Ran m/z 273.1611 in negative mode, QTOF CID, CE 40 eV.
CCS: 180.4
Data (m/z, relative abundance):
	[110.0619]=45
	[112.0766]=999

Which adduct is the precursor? [M-H]-
Which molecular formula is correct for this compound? C16H22N2O2
What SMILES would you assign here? c1cc(CNC(=O)C2CC2(C)C)ccc1C(=O)NCC
Identified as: 4-{[(2,2-dimethylcyclopropyl)formamido]methyl}-N-ethylbenzamide
